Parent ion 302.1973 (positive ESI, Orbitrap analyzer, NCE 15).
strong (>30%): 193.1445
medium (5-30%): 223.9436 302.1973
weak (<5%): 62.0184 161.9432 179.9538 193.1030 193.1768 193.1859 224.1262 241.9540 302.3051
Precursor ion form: [M+H]+. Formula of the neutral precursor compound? C16H23N5O. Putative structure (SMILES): Cc1cc(OCC2CCN(CCn3nccn3)CC2)ccn1.
